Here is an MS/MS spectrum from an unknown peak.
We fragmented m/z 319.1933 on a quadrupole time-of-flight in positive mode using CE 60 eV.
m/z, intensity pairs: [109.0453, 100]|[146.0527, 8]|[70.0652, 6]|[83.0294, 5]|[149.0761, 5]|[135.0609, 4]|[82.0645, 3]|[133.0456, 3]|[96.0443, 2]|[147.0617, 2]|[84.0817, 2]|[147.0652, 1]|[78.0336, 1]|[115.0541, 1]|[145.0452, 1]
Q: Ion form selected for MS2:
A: [M+H]+
Q: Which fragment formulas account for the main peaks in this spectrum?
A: 146.0527 C10H7F+, 109.0453 C7H6F+, 70.0652 C4H8N+
Q: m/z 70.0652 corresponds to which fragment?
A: C4H8N+
Q: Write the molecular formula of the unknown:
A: C17H23FN4O
Q: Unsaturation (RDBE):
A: 8
Q: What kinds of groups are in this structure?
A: primary amine; secondary amine; urea; benzene ring; piperidine; pyrrolidine; aryl fluoride
Q: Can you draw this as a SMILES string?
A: NC1CN(C(=O)NC2C3CNCC32)CCC1c1ccc(F)cc1
